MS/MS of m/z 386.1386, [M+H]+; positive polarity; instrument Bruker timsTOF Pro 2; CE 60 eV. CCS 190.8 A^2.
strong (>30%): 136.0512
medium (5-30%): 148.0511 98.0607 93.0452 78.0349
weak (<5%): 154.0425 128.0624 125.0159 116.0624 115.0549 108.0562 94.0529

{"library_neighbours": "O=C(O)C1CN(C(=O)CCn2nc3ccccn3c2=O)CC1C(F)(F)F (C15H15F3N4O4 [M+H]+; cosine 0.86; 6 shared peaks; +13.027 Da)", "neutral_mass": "385.1306", "formula": "C19H20ClN5O2", "groups": "amide, secondary amine, benzene ring, pyridine, piperazine, aryl chloride", "smiles": "O=C(CCn1nc2ccccn2c1=O)N1CCNCC1c1cccc(Cl)c1"}
